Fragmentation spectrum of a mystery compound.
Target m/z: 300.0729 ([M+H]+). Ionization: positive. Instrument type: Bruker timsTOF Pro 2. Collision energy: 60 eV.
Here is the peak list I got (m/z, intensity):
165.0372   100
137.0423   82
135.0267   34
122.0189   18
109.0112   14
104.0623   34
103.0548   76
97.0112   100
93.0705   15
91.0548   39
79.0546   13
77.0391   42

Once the [M+H]+ adduct is accounted for, M = 300.0729 - 1.0073 = 299.0656 Da.
Elemental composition C13H17NO3S2 (+2.1 ppm, RDBE 6), picked from 42 formulas within 10 ppm.
The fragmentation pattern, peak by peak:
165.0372 C9H9OS+, loss of C4H9NO2S
137.0423 C8H9S+, loss of C5H9NO3S
135.0267 C8H7S+, loss of C5H11NO3S
122.0189 C7H6S+, loss of C6H12NO3S
109.0112 C6H5S+, loss of C7H13NO3S
97.0112 C5H5S+, loss of C8H13NO3S
Likely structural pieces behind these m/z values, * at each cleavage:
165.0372 *C(=O)c1csc2c1CCCC2
137.0423 *c1csc2c1CCCC2
135.0267 *c1csc2c1CCCC2
Hence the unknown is O=C(NC1CCS(=O)(=O)C1)c1csc2c1CCCC2, corresponding to C13H17NO3S2.
Caveat: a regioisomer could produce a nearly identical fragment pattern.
